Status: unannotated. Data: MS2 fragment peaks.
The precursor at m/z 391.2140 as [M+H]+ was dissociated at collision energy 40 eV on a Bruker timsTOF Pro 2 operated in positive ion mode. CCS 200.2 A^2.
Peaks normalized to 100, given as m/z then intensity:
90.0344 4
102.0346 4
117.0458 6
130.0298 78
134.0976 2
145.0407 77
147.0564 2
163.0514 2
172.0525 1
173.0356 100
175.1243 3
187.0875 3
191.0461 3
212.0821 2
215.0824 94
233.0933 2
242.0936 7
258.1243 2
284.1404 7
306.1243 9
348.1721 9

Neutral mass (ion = [M+H]+): 391.2140 - 1.0073 = 390.2067 Da.
Within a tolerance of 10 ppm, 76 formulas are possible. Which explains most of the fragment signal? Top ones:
C20H27FN4O3 0.0 ppm, 98%
C17H32Cl2N6 +0.4 ppm, 91%
C23H26N4O2 +2.9 ppm, 99%
C18H27ClN8 +5.1 ppm, 99%
Fragment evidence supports C23H26N4O2 and C18H27ClN8 equally; accepted formula C23H26N4O2 at +2.9 ppm with RDBE 13.
Observed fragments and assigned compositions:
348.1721 C21H22N3O2+, loss of C2H5N
215.0824 C12H11N2O2+, loss of C11H16N2
173.0356 C9H5N2O2+, loss of C14H22N2
145.0407 C8H5N2O+, loss of C15H22N2O
130.0298 C8H4NO+, loss of C15H23N3O
Cleavage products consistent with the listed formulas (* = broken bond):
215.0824 *C(=O)c1nn(C(C)C)c(=O)c2ccccc12
173.0356 *C(=O)c1nn(*)c(=O)c2ccccc12
145.0407 *c1nn(*)c(=O)c2ccccc12
Conclusion: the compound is Cc1ccccc1N1CCN(C(=O)c2nn(C(C)C)c(=O)c3ccccc23)CC1, formula C23H26N4O2.
